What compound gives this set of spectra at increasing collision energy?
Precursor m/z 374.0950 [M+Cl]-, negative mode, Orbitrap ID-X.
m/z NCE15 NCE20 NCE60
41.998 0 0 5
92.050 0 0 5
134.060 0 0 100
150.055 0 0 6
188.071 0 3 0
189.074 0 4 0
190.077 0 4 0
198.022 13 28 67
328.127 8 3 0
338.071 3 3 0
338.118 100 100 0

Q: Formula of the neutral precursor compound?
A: C15H21N3O4S
Q: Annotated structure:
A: c1cc(S(=O)(=O)NNC(=O)C2CCCCC2)ccc1NC(C)=O
